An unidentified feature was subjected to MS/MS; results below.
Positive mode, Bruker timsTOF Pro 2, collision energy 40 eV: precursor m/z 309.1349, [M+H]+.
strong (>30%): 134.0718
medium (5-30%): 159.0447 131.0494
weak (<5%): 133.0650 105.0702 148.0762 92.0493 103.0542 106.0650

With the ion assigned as [M+H]+, the free molecule has mass 309.1349 - 1.0073 = 308.1276.
Formula: C17H16N4O2, +1.0 ppm, RDBE 12 (one of 36 candidates at 10 ppm).
Going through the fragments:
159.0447 C10H7O2+, loss of C7H10N4
134.0718 C7H8N3+, loss of C10H9NO2
133.0650 C9H9O+, loss of C8H8N4O
131.0494 C9H7O+, loss of C8H10N4O
105.0702 C8H9+, loss of C9H8N4O2
Answer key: 4-{2-[(1H-1,3-benzodiazol-2-yl)carbamoyl]ethyl}benzamide (C17H16N4O2); SMILES NC(=O)c1ccc(CCC(=O)Nc2nc3ccccc3[nH]2)cc1
